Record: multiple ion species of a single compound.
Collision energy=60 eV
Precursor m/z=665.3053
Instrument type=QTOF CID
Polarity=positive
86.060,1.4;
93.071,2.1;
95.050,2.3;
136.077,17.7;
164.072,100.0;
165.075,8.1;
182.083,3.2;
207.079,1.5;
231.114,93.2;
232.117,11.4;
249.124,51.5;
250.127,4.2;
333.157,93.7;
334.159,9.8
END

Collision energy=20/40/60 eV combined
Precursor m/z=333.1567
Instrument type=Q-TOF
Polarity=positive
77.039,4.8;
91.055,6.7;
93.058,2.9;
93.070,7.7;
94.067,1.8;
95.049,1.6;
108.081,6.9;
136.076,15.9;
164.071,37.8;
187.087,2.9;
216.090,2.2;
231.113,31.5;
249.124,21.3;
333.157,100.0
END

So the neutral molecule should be 332.1490 from 665.3053 as [2M+H]+; 332.1494 from 333.1567 as [M+H]+.
{"formula": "C16H20N4O4", "fragments": "from the [2M+H]+ precursor, 249.124 C13H17N2O3+; 231.114 C13H15N2O2+; 164.072 C9H10NO2+; 136.077 C8H10NO+", "smiles": "Cc1noc(C2CC(O)CN2C(=O)c2cc(O)nc(C(C)C)c2)n1"}
